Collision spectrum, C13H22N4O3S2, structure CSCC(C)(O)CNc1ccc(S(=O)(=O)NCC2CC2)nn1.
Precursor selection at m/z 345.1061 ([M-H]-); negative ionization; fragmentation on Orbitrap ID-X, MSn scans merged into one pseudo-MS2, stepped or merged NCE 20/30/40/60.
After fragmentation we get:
* 63.962 (729) "O2S-"
* 64.970 (374) "HO2S-"
* 92.025 (113) "C4H2N3-"
* 108.057 (77) "C5H6N3-"
* 123.044 (57)
* 132.013 (72) "C4H6NO2S-"
* 134.028 (231) "C4H8NO2S-"
* 226.066 (53) "C9H12N3O2S-"
* 227.061 (425) "C8H11N4O2S-"
* 241.077 (1000) "C9H13N4O2S-"
* 283.087 (173) "C11H15N4O3S-"
* 345.106 (115) "C13H21N4O3S2-"
